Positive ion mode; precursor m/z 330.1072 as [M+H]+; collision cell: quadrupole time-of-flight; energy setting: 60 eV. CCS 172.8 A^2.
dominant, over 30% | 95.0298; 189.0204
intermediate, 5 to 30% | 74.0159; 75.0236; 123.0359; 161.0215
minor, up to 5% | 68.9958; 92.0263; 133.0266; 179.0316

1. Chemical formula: C14H14F3N3O3
2. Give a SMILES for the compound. c1(C(C)(C)NC(C)=O)noc(-c2cccc(OC(F)(F)F)c2)n1
